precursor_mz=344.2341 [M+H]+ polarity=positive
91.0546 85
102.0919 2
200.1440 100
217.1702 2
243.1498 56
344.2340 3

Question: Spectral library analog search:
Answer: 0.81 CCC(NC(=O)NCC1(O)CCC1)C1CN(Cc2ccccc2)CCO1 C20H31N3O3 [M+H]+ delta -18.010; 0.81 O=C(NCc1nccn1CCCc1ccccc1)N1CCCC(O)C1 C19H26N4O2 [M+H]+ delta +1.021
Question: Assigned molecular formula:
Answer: C20H29N3O2
Question: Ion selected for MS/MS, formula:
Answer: C20H30N3O2+
Question: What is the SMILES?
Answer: O=C(NCC1CCCO1)NC1CC2CCC(C1)N2Cc1ccccc1
Question: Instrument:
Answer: Bruker timsTOF Pro 2
Question: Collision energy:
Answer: 40 eV
Question: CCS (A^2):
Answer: 184.6
